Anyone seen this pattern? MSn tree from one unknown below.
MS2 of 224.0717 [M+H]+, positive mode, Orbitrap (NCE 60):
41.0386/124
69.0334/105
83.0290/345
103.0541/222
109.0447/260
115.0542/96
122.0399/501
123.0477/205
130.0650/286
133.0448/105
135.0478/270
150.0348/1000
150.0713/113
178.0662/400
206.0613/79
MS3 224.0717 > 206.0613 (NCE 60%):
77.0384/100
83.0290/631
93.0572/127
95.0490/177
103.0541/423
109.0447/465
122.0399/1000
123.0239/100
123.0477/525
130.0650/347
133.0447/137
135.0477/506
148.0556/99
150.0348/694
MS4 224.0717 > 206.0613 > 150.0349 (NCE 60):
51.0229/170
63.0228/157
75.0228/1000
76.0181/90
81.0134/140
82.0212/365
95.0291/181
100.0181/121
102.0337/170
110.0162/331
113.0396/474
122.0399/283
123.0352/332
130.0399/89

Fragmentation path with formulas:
C11H11FNO3+ -(H2O)-> C11H9FNO2+ -(C3H4O)-> C8H5FNO+
Elemental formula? C11H10FNO3
Translate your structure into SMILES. O=C(O)c1cc(N2CCCC2=O)ccc1F
